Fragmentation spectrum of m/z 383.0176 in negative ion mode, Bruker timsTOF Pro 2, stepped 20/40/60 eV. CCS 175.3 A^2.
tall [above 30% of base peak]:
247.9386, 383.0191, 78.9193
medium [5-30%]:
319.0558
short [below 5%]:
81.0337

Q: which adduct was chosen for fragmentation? [M-H]-
Top-ranked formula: C14H17BrN4O2S
Parent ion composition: C14H16BrN4O2S-
Interpreted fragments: 247.9386 C7H7BrNO2S-; 78.9193 Br-
Proposed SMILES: Cc1cc(Br)ccc1S(=O)(=O)N1CCCCC1c1nc[nH]n1
